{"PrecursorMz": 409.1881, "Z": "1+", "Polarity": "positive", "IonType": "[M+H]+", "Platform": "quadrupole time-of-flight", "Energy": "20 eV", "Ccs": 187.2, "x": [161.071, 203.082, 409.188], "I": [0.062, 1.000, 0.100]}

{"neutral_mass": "408.1798", "formula": "C22H24N4O4", "fragments": "203.082 C11H11N2O2+; 161.071 C9H9N2O+", "smiles": "CN(C)C(=O)C1CN(C(=O)CCn2c(=O)n(C)c3ccccc32)c2ccccc2O1"}
